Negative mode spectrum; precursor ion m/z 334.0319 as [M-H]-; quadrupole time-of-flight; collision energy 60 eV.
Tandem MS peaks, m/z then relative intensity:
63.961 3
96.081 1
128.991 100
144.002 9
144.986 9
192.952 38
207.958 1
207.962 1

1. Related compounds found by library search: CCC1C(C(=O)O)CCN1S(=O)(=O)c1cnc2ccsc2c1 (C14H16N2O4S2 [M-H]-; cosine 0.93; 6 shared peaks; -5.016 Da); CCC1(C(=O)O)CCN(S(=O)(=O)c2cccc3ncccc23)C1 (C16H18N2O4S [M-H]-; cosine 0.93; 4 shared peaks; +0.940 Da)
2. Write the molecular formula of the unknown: C13H15ClFNO4S
3. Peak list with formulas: 128.991 C6H3ClF-
4. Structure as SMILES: O=S(=O)(c1cc(F)cc(Cl)c1)N1CCC(C(=O)O)C1CC
